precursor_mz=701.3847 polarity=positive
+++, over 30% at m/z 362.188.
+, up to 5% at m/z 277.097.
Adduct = [2M+Na]+
Neutral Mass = 339.1980
Formula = C17H29N3O2S
Instrument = Bruker timsTOF Pro 2
Collision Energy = stepped 20/40/60 eV
Ccs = 259.8
